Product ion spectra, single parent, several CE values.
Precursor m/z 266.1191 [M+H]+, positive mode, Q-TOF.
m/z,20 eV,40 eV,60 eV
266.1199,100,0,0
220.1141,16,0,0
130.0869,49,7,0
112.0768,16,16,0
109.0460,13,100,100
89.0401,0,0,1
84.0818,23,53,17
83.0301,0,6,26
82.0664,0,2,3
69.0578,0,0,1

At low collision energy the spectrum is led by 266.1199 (C14H17FNO3+); at high energy, 109.0460 (C7H6F+) takes over.
Write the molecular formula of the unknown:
C14H16FNO3
State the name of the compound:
1-[2-(3-fluorophenyl)acetyl]-3-methylpyrrolidine-3-carboxylic acid
Suggested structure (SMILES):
CC1(C(=O)O)CCN(C(=O)Cc2cccc(F)c2)C1
